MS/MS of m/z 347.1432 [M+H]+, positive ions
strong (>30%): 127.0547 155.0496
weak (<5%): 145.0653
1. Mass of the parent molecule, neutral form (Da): 346.1351
2. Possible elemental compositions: C18H22N2O3S (+2.3 ppm), C12H24F2N2O5S (-4.3 ppm), C11H22F3N4O3P (-6.5 ppm); 78 CHNOPSFCl formulas within 10 ppm
3. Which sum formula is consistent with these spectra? C18H22N2O3S
4. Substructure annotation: amide, sulfonamide, benzene ring, piperidine
5. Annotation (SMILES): CCS(=O)(=O)N1CCC(NC(=O)c2cccc3ccccc23)CC1
6. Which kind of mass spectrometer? Bruker timsTOF Pro 2
7. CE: 40 eV
8. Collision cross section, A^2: 178.9
